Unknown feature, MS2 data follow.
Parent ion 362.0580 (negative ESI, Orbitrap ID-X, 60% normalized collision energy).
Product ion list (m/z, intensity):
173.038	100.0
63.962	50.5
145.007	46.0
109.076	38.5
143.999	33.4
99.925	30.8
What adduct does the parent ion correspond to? [M+Cl]-. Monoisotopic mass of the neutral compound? 327.0889. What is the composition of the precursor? C13H17ClN3O5S-. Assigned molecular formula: C13H17N3O5S. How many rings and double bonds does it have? 7. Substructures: ester, sulfonamide. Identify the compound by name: (3,5-DIMETHYL-4-ISOXAZOLYL)METHYL 2-ETHYL-5-METHYL-2H-1,2,6-THIADIAZINE-4-CARBOXYLATE 1,1-DIOXIDE. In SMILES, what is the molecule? CCN1C=C(C(=O)OCc2c(C)noc2C)C(C)=NS1(=O)=O.
